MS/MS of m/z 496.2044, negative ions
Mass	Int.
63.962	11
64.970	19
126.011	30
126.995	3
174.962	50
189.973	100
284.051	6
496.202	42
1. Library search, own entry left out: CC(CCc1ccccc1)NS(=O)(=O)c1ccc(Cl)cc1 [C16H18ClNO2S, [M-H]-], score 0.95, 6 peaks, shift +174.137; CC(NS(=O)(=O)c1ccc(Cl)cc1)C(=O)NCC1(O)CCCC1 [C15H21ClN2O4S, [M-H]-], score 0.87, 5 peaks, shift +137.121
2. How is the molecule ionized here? [M-H]-
3. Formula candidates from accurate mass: C24H36ClN3O4S (+0.3 ppm), C18H28F5N9S (+1.7 ppm), C18H36F4N3O4PS (+3.3 ppm); 133 CHNOPSFCl formulas within 5 ppm
4. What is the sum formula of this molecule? C24H36ClN3O4S
5. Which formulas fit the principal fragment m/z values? 189.973 C6H5ClNO2S-; 174.962 C6H4ClO2S-; 64.970 HO2S-
6. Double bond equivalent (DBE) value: 8
7. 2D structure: O=C(NC(C(=O)N1CCCCC1)C(C)C)C1CCC(CNS(=O)(=O)c2ccc(Cl)cc2)CC1
8. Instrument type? Orbitrap ID-X
9. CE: merged NCE 20/60
